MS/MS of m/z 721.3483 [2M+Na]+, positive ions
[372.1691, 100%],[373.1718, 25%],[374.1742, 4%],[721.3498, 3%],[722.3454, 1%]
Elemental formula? C21H23N3O2
Can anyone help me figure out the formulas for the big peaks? 372.1691 C21H23N3NaO2+
Instrument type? Bruker timsTOF Pro 2
Energy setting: stepped 20/40/60 eV
CCS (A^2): 260.8
